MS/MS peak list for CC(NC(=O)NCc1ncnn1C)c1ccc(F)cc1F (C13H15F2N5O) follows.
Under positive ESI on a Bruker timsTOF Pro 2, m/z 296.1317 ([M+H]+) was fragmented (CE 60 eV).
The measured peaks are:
mz, rel. int. [%], assignment
69.0447, 3, C3H5N2+
74.0151, 3, 
75.0228, 18, C6H3+
84.0558, 100, C3H6N3+
85.0530, 3, 
95.0296, 9, C6H4F+
96.0557, 80, C4H6N3+
101.0388, 86, C8H5+
113.0822, 3, C4H9N4+
115.0358, 2, C6H5F2+
121.0455, 33, 
129.0453, 6, 
141.0513, 14, C8H7F2+
Collision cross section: 166.7
